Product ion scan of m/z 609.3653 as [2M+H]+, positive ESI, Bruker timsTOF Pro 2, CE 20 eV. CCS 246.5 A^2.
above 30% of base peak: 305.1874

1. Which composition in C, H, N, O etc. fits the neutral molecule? C17H24N2O3
2. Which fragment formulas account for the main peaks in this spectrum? 305.1874 C17H25N2O3+
